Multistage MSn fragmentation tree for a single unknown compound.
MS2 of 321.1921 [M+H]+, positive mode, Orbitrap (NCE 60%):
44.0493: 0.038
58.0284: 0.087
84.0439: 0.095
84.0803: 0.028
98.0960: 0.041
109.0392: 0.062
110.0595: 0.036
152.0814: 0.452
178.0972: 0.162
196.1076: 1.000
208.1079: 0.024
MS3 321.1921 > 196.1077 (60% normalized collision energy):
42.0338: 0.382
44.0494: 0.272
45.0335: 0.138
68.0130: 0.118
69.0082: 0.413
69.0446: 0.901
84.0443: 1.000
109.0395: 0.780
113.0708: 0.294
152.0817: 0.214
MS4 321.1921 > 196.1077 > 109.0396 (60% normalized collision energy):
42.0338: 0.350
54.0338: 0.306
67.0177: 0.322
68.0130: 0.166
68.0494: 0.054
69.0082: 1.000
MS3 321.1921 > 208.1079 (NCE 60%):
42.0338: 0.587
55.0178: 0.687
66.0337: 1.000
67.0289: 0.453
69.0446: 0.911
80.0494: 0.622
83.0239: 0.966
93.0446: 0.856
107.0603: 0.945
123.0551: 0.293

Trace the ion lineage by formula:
C16H25N4O3+ -(C7H11NO)-> C9H14N3O2+ -(C4H9NO)-> C5H5N2O+
C16H25N4O3+ -(C6H11NO)-> C10H14N3O2+
1. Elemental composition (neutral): C16H24N4O3
2. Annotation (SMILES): Cc1cc(=O)n(CC(=O)NC2CCCC2)c(N2CCOCC2)n1
